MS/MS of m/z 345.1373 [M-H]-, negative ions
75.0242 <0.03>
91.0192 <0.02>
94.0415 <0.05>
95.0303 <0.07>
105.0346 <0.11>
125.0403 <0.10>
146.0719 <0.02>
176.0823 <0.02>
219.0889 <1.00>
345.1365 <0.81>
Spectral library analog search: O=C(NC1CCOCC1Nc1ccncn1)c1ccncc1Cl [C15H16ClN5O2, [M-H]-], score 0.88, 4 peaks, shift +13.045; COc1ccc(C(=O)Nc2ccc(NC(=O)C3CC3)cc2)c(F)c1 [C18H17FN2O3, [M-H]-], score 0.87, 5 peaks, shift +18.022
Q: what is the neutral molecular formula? C17H19FN4O3
What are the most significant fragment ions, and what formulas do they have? 219.0889 C10H11N4O2-; 125.0403 C7H6FO-; 105.0346 C7H5O-; 95.0303 C6H4F-; 94.0415 C4H4N3-
Candidate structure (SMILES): COc1cccc(C(=O)NC2CCOCC2Nc2ccncn2)c1F
What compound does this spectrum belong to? 2-fluoro-3-methoxy-N-[(3S,4S)-3-[(pyrimidin-4-yl)amino]oxan-4-yl]benzamide
Instrument: Bruker timsTOF Pro 2
Which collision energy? stepped 20/40/60 eV
Collision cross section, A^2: 185.8
